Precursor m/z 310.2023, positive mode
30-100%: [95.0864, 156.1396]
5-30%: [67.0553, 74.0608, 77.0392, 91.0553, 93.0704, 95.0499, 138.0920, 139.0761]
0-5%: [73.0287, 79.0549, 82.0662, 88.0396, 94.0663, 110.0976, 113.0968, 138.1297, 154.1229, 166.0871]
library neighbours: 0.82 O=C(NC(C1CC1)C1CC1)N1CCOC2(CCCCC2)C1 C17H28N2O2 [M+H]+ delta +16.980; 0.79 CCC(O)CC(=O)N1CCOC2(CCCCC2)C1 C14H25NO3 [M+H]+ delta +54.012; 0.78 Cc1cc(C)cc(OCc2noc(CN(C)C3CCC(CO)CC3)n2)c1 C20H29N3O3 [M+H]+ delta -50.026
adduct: [M+H]+
formula: C17H27NO4
groups: ester, amide, methoxy, morpholine
smiles: COC(=O)C1CCC(C(=O)N2CCOC3(CCCCC3)C2)C1
instrument: Bruker timsTOF Pro 2
collision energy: 60 eV
ccs: 173.3
